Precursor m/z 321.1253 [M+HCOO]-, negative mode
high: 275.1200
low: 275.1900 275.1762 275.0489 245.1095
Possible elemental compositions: C15H17FN2O2 (-1.1 ppm), C17H21ClO (-3.6 ppm), C10H20F4N2S (-4.5 ppm); 12 CHNOPSFCl formulas within 5 ppm
What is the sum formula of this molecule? C15H17FN2O2
What's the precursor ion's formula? C16H18FN2O4-
Detected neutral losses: CH2O2 (formic acid from the adduct) to 275.1200
In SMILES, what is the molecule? N(C(=O)c1cc2c(C)cc(F)cc2[nH]1)C1(CCO)CC1
Instrument: Orbitrap ID-X
Collision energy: NCE 15%
